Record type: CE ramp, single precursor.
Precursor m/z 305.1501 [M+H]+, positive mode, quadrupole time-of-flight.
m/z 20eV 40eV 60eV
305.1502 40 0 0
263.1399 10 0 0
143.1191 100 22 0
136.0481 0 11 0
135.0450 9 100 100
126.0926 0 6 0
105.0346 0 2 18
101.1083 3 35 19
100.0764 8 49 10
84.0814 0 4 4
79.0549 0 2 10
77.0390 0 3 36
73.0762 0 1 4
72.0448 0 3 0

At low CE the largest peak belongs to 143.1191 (C7H15N2O+); by high CE, 135.0450 (C8H7O2+) is largest.
Elemental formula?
C16H20N2O4
Give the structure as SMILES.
CC(=O)N1CCCN(C(=O)Cc2ccc3c(c2)OCO3)CC1
